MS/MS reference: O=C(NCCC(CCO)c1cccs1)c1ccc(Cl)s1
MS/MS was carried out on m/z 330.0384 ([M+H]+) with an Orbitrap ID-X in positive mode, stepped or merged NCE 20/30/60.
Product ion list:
Dominant:
144.951 [C5H2ClOS+] / 151.057 [C9H11S+]
Intermediate:
330.038 [C14H17ClNO2S2+] / 123.026 [C7H7S+] / 173.978 [C6H5ClNOS+] / 97.010 [C5H5S+] / 228.025 [C10H11ClNOS+]
Minor:
117.070 / 168.084 [C9H14NS+] / 312.028 [C14H15ClNOS2+] / 72.984 / 116.956 [C4H2ClS+]
